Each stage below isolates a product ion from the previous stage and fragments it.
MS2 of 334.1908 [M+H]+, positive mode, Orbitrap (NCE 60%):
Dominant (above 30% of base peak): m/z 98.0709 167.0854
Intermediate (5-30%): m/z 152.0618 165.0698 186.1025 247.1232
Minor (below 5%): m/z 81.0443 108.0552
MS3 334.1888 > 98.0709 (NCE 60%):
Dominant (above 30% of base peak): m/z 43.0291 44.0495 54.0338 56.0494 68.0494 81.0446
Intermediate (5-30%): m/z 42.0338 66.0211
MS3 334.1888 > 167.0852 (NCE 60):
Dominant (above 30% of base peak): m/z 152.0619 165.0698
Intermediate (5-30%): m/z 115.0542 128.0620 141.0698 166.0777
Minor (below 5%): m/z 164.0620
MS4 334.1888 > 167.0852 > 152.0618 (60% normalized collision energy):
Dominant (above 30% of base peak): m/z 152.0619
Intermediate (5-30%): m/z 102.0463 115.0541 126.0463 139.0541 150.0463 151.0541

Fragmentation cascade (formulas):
C21H24N3O+ -(C17H16O)-> C4H8N3+
C21H24N3O+ -(C8H13N3O)-> C13H11+ -(CH3)-> C12H8+
1. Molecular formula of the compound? C21H23N3O
2. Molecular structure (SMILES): Cc1cc(NC(=O)C(c2ccccc2)c2ccccc2)n(C(C)C)n1
